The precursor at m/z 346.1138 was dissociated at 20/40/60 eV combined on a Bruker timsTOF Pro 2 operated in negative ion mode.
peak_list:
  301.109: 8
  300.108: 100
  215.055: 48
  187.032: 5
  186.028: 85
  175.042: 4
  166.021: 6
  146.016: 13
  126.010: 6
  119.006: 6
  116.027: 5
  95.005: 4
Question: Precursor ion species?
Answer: [M+HCOO]-
Question: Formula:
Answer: C12H14F3N5O
Question: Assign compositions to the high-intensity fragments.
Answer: 300.108 C12H13F3N5O-, 215.055 C8H6F3N4-, 186.028 C7H3F3N3-, 175.042 C8H4FN4-, 166.021 C7H2F2N3-, 146.016 C7HFN3-
Question: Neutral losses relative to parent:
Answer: CH2O2 (formic acid from the adduct) to 300.108
Question: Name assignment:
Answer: 3-(propan-2-yl)-1-{[6-(trifluoromethyl)-[1,2,4]triazolo[4,3-a]pyridin-3-yl]methyl}urea
Question: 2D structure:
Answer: CC(C)NC(=O)NCc1nnc2ccc(C(F)(F)F)cn12
